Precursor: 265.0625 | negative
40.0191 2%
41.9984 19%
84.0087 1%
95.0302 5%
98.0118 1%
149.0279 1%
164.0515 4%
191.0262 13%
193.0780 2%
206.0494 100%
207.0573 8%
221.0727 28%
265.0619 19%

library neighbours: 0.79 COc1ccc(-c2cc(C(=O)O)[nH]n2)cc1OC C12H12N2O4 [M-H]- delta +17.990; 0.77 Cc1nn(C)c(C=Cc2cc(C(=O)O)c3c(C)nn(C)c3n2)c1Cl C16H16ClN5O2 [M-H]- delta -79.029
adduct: [M-H]-
neutral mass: 266.0703
formula: C12H11FN2O4
precursor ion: C12H10FN2O4-
diagnostic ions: 41.9984 = cyanate
smiles: CC1(c2ccc(F)cc2)NC(=O)N(CC(=O)O)C1=O
instrument: Orbitrap ID-X, MSn scans merged into one pseudo-MS2
collision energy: merged NCE 20/30/40/60
